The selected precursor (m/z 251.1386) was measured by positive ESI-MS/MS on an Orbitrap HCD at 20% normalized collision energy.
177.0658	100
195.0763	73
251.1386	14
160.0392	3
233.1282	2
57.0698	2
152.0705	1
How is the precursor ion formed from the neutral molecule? [M+H]+. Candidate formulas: C11H20F2N2S (-0.8 ppm), C13H18N2O3 (-1.7 ppm), C8H19ClN6O (+1.7 ppm); 4 CHNOPSFCl formulas within 5 ppm. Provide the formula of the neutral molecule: C13H18N2O3. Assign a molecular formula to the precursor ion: C13H19N2O3+. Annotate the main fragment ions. 195.0763 C9H11N2O3+, 177.0658 C9H9N2O2+, 160.0392 C9H6NO2+. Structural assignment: Cc1ccc(C(=O)O)cc1NC(=O)NC(C)(C)C.
